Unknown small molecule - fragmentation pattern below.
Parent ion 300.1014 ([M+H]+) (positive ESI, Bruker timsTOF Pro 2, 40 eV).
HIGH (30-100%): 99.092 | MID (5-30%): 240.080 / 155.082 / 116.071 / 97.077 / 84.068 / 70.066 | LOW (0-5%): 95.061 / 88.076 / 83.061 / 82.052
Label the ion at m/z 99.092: C5H11N2+
Formula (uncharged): C12H17N3O4S
Sum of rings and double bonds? 6
Functional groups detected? ester, methoxy, tertiary amine, sulfonamide, pyridine, piperazine
Structure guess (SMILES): COC(=O)CN1CCN(S(=O)(=O)c2cccnc2)CC1
